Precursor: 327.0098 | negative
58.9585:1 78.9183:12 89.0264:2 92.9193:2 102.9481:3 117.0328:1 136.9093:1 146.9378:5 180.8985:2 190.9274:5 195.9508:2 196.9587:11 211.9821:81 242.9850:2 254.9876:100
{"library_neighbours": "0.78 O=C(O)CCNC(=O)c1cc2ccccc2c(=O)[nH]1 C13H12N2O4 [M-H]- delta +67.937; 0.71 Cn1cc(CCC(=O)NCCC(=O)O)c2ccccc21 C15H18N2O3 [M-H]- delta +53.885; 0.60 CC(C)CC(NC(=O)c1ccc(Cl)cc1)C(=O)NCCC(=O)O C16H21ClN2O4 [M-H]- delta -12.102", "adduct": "[M-H]-", "formula": "C11H13BrN4O3", "precursor_ion": "C11H12BrN4O3-", "smiles": "CC(C)c1nn2cnn(CCC(=O)O)c(=O)c2c1Br", "instrument": "Orbitrap ID-X", "collision_energy": "merged NCE 15/20/60"}
